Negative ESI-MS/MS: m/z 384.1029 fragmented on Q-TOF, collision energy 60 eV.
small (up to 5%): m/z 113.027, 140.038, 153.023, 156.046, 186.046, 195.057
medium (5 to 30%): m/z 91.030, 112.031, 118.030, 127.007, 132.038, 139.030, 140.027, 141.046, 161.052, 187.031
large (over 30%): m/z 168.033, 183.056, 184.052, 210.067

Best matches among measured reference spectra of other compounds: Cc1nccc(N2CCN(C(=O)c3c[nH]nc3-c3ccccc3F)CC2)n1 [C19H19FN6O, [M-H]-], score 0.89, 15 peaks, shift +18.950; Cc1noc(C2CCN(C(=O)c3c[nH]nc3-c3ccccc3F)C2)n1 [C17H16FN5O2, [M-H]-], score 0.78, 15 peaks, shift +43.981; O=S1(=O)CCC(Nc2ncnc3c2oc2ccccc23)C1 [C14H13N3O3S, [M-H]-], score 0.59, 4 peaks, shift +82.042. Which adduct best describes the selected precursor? [M-H]-. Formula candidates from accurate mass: C19H17ClFN5O (-1.0 ppm), C10H23Cl2F2N5O4 (+1.7 ppm), C13H22Cl2F5N3 (-2.4 ppm), C23H11N7 (+6.7 ppm); 136 CHNOPSFCl formulas within 10 ppm. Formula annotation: C19H17ClFN5O. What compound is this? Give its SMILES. O=C(c1c[nH]nc1-c1ccccc1F)N1CCN(c2ncccc2Cl)CC1.
